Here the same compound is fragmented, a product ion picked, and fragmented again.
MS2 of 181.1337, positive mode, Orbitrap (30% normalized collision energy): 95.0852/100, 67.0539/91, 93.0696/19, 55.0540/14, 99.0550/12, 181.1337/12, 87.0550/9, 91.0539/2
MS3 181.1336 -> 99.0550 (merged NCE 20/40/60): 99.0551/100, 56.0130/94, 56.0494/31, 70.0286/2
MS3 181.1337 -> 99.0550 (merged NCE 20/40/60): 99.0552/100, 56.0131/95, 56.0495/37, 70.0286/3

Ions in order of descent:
C10H17N2O+ -(C6H10)-> C4H7N2O+
C10H17N2O+ -(C6H10)-> C4H7N2O+
1. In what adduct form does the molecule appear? [M+H]+
2. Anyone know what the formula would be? C10H16N2O
3. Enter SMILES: C1COC(NC(C2CC2)C2CC2)=N1
4. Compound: Rilmenidine
